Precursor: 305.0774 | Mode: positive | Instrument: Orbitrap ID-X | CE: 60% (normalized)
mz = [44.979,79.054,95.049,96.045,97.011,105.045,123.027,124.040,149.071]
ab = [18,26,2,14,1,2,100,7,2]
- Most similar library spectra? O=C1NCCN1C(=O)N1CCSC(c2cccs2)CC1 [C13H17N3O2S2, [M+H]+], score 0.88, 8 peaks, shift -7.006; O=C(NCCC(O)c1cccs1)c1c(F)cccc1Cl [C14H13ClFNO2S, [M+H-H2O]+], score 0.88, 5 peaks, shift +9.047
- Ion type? [M+H]+
- Anyone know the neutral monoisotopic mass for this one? 304.0704
- Provide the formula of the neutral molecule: C15H16N2OS2
- Please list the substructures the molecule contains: amide, thioether, pyridine, thiophene
- Write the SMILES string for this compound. O=C(c1ccccn1)N1CCSC(c2cccs2)CC1
